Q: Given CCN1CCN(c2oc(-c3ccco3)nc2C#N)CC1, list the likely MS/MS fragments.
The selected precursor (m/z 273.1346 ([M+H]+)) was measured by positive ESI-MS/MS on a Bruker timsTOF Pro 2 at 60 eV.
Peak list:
mz,intensity,formula
131.025,100,C7H3N2O+
119.061,3,C7H7N2+
106.029,5,C6H4NO+
105.045,5,C6H5N2+
103.030,10,C6H3N2+
97.076,10,C5H9N2+
96.068,3,C5H8N2+
95.060,3,C5H7N2+
95.014,13,
94.029,6,
93.021,7,
84.081,4,C5H10N+
83.061,7,C4H7N2+
81.045,3,C4H5N2+
80.050,3,C5H6N+
79.018,10,
78.034,5,C5H4N+
76.018,5,
72.081,3,C4H10N+
70.065,3,C4H8N+
